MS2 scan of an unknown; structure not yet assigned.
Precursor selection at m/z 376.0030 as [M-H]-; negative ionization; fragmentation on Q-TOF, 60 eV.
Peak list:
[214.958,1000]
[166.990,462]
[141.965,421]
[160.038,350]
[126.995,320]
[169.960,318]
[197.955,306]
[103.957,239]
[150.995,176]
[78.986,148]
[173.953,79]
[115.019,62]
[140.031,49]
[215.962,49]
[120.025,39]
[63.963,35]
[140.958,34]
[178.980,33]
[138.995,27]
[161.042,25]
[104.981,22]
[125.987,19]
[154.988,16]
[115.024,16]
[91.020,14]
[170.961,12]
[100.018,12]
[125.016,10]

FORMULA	C15H11ClF3NO3S
GROUPS	amide, benzene ring, trifluoromethyl, aryl chloride
SMILES	C(C(=O)Nc1ccc(C(F)(F)F)cc1)S(=O)(=O)c1ccc(Cl)cc1
